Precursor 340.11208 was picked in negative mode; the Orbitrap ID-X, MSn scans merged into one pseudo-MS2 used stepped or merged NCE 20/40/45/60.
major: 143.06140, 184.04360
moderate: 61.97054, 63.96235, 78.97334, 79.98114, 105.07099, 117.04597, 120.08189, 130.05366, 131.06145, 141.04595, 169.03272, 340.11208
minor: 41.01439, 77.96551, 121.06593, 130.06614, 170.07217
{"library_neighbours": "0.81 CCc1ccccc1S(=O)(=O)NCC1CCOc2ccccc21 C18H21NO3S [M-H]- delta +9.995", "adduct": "[M-H]-", "candidate_formulas": "C10H15N9O5 (-0.8 ppm), C18H19N3O2S (-1.3 ppm), C16H13F2N7 (-2.0 ppm), C12H22Cl2FN5O (+2.4 ppm), C10H18ClF2N7O2 (+4.4 ppm); 33 CHNOPSFCl formulas within 5 ppm", "formula": "C18H19N3O2S", "fragments": "184.04360 C8H10NO2S-; 143.06140 C9H7N2-; 131.06145 C8H7N2-; 78.97334 HNO2S-; 63.96235 O2S-", "smiles": "Cc1ccc(C)c(S(=O)(=O)N2CC(c3nc4ccccc4[nH]3)C2)c1"}
